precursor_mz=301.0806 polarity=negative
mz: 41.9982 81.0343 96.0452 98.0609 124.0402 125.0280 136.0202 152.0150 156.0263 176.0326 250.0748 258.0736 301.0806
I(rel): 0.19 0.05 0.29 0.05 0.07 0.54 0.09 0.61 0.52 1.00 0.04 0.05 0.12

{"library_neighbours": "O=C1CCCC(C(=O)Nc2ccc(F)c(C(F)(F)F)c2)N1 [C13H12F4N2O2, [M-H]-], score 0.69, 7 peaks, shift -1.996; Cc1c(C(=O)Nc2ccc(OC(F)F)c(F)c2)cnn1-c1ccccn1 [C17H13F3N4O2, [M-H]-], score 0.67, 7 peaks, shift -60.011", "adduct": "[M-H]-", "neutral_mass": "302.0878", "formula": "C13H13F3N2O3", "fragments": "176.0326 C7H5F3NO-, 152.0150 C7H3FNO2-, 125.0280 C6H4FNO-", "diagnostic_ions": "41.9982 = cyanate", "smiles": "O=C1CCCC(C(=O)Nc2ccc(OC(F)F)c(F)c2)N1", "instrument": "Orbitrap ID-X", "collision_energy": "NCE 45"}
